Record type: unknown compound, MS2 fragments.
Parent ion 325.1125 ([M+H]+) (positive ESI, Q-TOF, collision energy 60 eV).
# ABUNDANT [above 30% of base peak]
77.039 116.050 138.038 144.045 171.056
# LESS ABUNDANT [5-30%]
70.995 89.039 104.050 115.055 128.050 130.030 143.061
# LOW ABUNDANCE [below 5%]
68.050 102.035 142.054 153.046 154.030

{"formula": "C17H16N4OS", "smiles": "O=C(NCc1csc(C2CC2)n1)c1c[nH]nc1-c1ccccc1"}
